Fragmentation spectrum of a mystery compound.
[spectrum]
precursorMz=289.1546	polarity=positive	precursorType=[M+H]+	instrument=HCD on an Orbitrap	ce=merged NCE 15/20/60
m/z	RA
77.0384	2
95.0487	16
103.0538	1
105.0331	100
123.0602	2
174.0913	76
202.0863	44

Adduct [M+H]+ -> M = 289.1546 - 1.0073 = 288.1473 Da
Even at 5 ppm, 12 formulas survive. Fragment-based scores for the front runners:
C16H20N2O3 -0.2 ppm, 99%
C7H22FN6O3P -0.6 ppm, 51%
C9H20N8OS -2.6 ppm, 68%
C10H21N6O2P +3.3 ppm, 99%
Tie-break: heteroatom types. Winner C16H20N2O3 (-0.2 ppm, RDBE 8); runner-up C10H21N6O2P needs more element kinds.
Sub-formulas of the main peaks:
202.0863 C12H12NO2+, loss of morpholine (C4H9NO)
174.0913 C11H12NO+, loss of C5H9NO2
105.0331 C7H5O+, loss of C9H16N2O2; benzoyl
95.0487 C6H7O+, loss of C10H14N2O2
The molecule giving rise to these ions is O=C(C1CCCN1C(=O)c1ccccc1)N1CCOCC1 (C16H20N2O3).
